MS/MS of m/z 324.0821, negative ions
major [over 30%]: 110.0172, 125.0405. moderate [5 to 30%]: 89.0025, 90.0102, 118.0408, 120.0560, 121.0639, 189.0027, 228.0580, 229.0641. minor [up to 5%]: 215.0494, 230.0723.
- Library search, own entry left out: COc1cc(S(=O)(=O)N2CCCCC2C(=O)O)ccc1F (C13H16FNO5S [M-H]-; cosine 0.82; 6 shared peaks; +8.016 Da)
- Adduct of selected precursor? [M-H]-
- Calc. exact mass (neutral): 325.0896
- Which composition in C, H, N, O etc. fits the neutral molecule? C14H16FN3O3S
- Peak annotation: 125.0405 C7H6FO-; 120.0560 C6H6N3-; 89.0025 C6HO-
- State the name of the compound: N-[6-(dimethylamino)pyridin-3-yl]-4-fluoro-3-methoxybenzene-1-sulfonamide
- Give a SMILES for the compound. O=S(=O)(Nc1ccc(N(C)C)nc1)c1ccc(F)c(OC)c1
- Which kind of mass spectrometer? Bruker timsTOF Pro 2
- CE: 60 eV
- Collision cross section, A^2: 185.9
